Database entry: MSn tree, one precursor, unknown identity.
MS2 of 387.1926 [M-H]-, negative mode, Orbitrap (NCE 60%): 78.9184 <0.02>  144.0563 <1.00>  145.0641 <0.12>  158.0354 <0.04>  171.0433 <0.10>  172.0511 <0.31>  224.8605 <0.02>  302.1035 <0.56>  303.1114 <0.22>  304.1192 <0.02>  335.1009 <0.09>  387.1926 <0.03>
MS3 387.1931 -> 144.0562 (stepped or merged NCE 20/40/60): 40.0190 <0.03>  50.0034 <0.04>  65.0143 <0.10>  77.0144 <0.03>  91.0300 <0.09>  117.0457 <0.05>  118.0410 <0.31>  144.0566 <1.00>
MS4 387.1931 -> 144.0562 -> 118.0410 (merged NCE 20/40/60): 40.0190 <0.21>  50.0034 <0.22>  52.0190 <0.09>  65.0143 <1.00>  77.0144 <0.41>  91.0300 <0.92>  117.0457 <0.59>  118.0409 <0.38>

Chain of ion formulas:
C22H23N6O- -(C14H17N3O)-> C8H6N3- -(C2H2)-> C6H4N3-
Formula: C22H24N6O
Class: Organoheterocyclic compounds / Benzimidazoles
Smiles: CC1CCCN1Cc1nc2ccc(NC(=O)c3ccc4c(cnn4C)c3)cc2[nH]1
